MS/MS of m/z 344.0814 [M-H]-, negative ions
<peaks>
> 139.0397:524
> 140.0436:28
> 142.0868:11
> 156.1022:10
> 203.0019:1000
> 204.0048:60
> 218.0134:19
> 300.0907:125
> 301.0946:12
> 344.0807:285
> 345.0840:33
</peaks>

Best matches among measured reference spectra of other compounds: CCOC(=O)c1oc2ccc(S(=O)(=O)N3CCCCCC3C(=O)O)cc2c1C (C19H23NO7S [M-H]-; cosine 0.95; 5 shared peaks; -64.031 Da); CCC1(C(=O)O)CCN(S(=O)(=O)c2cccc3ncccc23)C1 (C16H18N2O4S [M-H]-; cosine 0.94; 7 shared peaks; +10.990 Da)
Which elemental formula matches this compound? C14H19NO7S
Neutral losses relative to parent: CO2 (carbon dioxide) to 300.0907
Groups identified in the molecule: carboxylic acid, ester, methoxy, sulfonamide, piperidine, furan
Output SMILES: COC(=O)c1cc(S(=O)(=O)N2CCCCC2(C)C(=O)O)oc1C
Instrument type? Bruker timsTOF Pro 2
Energy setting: 20 eV
Collision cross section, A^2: 177.7
